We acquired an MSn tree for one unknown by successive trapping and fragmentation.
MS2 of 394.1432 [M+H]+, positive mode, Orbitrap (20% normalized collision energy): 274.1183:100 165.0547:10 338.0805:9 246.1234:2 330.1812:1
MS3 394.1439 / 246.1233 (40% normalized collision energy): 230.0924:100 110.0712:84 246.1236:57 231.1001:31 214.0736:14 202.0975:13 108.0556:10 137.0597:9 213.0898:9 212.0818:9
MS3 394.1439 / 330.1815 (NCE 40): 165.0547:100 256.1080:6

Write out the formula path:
C18H24N3O5S+, minus C5H8O3S gives C13H16N3O2+
C18H24N3O5S+, minus O2S gives C18H24N3O3+
Formula	C18H23N3O5S
Smiles	COc1cccc(C(=O)Nc2c3c(nn2C(C)(C)C)CS(=O)(=O)C3)c1OC
